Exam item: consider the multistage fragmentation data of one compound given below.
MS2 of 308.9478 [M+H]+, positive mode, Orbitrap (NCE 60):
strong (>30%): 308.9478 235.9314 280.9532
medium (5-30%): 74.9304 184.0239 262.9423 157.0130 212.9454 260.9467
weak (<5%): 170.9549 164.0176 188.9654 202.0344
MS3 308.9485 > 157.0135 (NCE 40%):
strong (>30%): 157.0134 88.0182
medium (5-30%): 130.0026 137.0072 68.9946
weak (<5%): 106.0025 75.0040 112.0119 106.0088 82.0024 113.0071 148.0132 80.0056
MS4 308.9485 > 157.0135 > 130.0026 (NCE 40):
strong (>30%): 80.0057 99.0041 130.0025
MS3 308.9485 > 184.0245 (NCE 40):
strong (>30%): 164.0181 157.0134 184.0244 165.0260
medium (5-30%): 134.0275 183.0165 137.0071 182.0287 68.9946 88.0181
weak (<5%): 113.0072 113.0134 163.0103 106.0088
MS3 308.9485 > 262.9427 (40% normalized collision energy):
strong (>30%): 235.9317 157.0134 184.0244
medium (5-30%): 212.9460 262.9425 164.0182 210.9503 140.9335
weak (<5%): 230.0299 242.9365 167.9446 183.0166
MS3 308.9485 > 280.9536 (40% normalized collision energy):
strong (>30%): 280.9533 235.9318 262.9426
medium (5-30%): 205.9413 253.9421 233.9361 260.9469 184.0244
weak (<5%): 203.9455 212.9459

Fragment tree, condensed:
C9H5BrF3N2O2+ -(CH2BrO2)-> C8H3F3N2+
C9H5BrF3N2O2+ -(CH2O2)-> C8H3BrF3N2+
C9H5BrF3N2O2+ -(CO)-> C8H5BrF3N2O+
FORMULA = C9H4BrF3N2O2
SMILES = O=C(O)c1cn2cc(Br)cc(C(F)(F)F)c2n1
